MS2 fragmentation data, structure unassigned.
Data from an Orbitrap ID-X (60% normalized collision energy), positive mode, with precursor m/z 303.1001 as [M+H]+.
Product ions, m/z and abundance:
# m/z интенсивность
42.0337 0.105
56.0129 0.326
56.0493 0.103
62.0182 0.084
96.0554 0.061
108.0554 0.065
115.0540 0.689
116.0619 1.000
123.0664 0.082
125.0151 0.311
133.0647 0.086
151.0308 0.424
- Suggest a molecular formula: C15H15ClN4O
- Give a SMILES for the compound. O=C(N1CCn2ncnc2C1)C1(c2cccc(Cl)c2)CC1
